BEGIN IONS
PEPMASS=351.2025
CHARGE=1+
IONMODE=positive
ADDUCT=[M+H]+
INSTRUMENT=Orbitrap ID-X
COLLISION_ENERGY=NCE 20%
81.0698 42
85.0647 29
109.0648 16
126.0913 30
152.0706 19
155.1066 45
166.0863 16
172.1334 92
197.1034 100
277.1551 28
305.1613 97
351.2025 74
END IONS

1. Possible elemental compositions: C17H26N4O4 (-0.5 ppm), C17H32ClFN2S (-1.9 ppm), C11H27N8O3P (+2.4 ppm), C16H30O8 (+3.3 ppm), C10H23F5N8 (-3.9 ppm); 17 CHNOPSFCl formulas within 5 ppm
2. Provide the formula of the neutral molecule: C17H26N4O4
3. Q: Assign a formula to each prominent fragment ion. 305.1613 C15H21N4O3+, 197.1034 C8H13N4O2+, 172.1334 C9H18NO2+
4. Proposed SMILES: CCOC(=O)C1CCC(NC(=O)c2cn(C3CCOCC3)nn2)CC1
